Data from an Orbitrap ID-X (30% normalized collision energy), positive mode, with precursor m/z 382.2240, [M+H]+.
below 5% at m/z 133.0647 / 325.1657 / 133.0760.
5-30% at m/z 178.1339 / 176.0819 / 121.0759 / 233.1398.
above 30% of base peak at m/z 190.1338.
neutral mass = 381.2165
formula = C21H27N5O2
precursor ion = C21H28N5O2+
smiles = CN1CCN(c2ccc(CNC(=O)NC3c4ccccc4CC3O)cn2)CC1
name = 3-(2-hydroxy-2,3-dihydro-1H-inden-1-yl)-1-{[6-(4-methylpiperazin-1-yl)pyridin-3-yl]methyl}urea
